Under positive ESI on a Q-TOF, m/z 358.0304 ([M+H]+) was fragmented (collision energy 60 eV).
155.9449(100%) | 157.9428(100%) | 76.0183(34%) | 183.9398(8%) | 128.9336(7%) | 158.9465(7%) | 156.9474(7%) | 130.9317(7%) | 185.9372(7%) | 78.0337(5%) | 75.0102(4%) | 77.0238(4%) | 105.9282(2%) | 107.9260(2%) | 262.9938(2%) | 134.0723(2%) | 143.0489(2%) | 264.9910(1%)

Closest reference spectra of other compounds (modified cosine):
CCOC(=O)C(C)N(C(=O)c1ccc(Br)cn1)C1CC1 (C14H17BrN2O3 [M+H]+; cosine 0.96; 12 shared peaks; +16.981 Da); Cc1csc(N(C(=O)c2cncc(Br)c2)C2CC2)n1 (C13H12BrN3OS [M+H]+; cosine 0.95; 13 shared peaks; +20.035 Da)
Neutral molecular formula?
C15H12BrN5O
Note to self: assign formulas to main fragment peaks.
183.9398 C6H3BrNO+; 155.9449 C5H3BrN+; 76.0183 C5H2N+
Degree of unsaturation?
12
Annotation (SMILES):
Cc1cc(NC(=O)c2cncc(Br)c2)n(-c2ccccn2)n1
